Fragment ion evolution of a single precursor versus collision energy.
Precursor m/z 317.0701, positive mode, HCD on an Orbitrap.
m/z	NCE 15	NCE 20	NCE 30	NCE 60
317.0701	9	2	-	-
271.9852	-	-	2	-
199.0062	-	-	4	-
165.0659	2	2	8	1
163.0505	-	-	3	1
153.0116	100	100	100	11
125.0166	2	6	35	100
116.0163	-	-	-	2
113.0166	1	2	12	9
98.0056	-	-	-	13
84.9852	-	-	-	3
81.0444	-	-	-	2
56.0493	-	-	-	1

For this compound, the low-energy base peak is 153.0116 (C6H5N2OS+) and the high-energy base peak is 125.0166 (C5H5N2S+).
Q: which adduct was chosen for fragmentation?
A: [M+H]+
Q: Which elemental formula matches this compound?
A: C14H12N4O3S
Q: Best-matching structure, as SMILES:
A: O=C(CSc1ncccn1)NN=Cc1ccc2c(c1)OCO2
